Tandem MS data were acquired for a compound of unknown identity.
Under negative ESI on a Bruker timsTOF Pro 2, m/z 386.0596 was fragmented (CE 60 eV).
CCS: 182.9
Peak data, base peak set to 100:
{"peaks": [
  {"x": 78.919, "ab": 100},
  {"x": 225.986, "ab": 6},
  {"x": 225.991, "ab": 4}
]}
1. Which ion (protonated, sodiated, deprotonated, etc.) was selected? [M+HCOO]-
2. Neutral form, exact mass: 341.0627
3. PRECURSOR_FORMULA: C16H21BrNO5-
4. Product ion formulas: 225.986 C9H9BrNO-, 78.919 Br-
5. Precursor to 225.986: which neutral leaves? C7H12O4
6. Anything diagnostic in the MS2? 78.919 = bromide
7. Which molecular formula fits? C15H20BrNO3
8. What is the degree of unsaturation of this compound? 6
9. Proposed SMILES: O=C(CCc1ccc(Br)cc1)NCC1(O)CCOCC1
